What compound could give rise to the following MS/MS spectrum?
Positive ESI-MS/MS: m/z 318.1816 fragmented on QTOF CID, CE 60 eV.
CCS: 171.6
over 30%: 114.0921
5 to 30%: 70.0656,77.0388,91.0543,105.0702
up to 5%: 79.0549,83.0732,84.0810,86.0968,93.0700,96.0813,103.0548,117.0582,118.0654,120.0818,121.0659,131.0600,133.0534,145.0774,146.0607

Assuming [M+H]+, what neutral mass results? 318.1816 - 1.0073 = 317.1743 Da.
22 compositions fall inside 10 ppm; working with C17H23N3O3 (+1.2 ppm; RDBE 8).
With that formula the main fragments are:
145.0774 C9H9N2+, loss of C8H15NO3
114.0921 C6H12NO+, loss of C11H12N2O2
105.0702 C8H9+, loss of C9H15N3O3
103.0548 C8H7+, loss of C9H17N3O3
91.0543 C7H7+, loss of C10H17N3O3
77.0388 C6H5+, loss of C11H19N3O3; phenyl
70.0656 C4H8N+, loss of C13H16N2O3
The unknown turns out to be 2-[cyclopropyl({3-[(3,5-dimethylphenoxy)methyl]-1,2,4-oxadiazol-5-yl}methyl)amino]ethan-1-ol; its formula is C17H23N3O3 and its SMILES is Cc1cc(C)cc(OCc2noc(CN(CCO)C3CC3)n2)c1.
